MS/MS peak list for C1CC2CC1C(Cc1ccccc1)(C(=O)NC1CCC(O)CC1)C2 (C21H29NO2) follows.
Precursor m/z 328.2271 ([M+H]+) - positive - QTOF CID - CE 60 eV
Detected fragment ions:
mzs = { 65.0388,67.0545,77.0387,79.0543,81.0701,91.0545,105.0700,110.0606,115.0546,117.0704,127.0554,128.0623,129.0700,139.0994,143.0862,208.1335 };
intensities = { 47,137,106,361,659,1000,89,323,118,490,36,164,202,102,203,51 };
label = ["C5H5+","C5H7+","C6H5+","C6H7+","C6H9+","C7H7+","C8H9+","C6H8NO+","C9H7+","C9H9+","C10H7+","C10H8+","C10H9+","C8H13NO+","","C12H18NO2+"]
